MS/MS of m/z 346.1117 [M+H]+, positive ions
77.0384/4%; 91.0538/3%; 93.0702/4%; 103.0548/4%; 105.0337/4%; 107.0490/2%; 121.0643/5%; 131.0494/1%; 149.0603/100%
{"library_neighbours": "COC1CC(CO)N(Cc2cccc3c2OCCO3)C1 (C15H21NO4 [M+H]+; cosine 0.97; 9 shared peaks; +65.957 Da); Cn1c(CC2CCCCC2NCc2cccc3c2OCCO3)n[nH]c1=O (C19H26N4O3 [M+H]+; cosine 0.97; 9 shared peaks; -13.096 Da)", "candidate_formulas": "C11H16F5N5S (-0.7 ppm), C18H19NO4S (+2.7 ppm), C12H20N5O3PS (+5.7 ppm); 76 CHNOPSFCl formulas within 10 ppm", "formula": "C18H19NO4S", "fragments": "149.0603 C9H9O2+; 121.0643 C8H9O+; 103.0548 C8H7+; 93.0702 C7H9+; 77.0384 C6H5+", "diagnostic_ions": "91.0538 = benzyl/tropylium; 77.0384 = phenyl", "smiles": "c12cccc(CS(=O)CC(=O)Nc3ccc(C)cc3)c1OCCO2", "instrument": "Bruker timsTOF Pro 2", "collision_energy": "40 eV", "ccs": "174.2"}
